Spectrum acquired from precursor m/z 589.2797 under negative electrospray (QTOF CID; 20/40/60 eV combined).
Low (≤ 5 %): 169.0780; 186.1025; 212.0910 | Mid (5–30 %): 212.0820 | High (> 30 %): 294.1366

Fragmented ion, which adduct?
[2M-H]-
What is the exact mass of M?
295.1433
Candidate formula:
C16H17N5O
Precursor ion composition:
C32H33N10O2-
Formula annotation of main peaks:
294.1366 C16H16N5O-, 212.0820 C12H10N3O-, 186.1025 C11H12N3-
Functional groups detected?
amide; benzene ring; imidazole; pyrazole
Can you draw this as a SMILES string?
Cc1nc(-c2cccc(NC(=O)c3cnn(C)c3)c2)[nH]c1C
